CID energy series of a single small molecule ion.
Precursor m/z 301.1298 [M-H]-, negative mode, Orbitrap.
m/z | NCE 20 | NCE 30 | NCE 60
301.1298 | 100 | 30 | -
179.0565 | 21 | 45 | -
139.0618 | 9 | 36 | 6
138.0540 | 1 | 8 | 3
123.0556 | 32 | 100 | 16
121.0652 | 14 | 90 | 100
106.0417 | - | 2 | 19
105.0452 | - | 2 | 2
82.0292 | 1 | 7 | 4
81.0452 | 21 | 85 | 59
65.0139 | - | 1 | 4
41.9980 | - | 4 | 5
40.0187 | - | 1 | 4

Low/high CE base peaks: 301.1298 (C15H17N4O3-) / 121.0652 (C8H9O-).
fragments: 179.0565 C7H7N4O2-, 139.0618 C5H7N4O-, 121.0652 C8H9O-, 81.0452 C4H5N2-
formula: C15H18N4O3
smiles: CCc1ccc(OCC(=O)NNC(=O)c2cc(C)[nH]n2)cc1
